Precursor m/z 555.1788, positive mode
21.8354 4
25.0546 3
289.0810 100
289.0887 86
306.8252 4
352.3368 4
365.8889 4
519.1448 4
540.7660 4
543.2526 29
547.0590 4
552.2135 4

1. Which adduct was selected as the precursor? [2M+Na]+
2. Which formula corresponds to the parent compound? C10H14N6OS
3. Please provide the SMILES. CCc1nc(CSc2nnc(N)n2C2CC2)no1
4. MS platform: Bruker timsTOF Pro 2
5. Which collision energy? stepped 20/40/60 eV
6. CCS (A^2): 218.2
